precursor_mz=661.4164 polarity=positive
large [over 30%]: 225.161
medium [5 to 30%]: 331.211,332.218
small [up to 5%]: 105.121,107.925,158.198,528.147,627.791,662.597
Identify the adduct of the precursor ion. [2M+H]+
Elemental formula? C18H26N4O2
Anyone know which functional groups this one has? amide; nitrile; piperidine
Connectivity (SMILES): CC(C)N(C)C(=O)CC1CCN(C(=O)c2cc(C#N)cn2C)CC1
MS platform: Bruker timsTOF Pro 2
Collision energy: 40 eV
CCS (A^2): 249.8
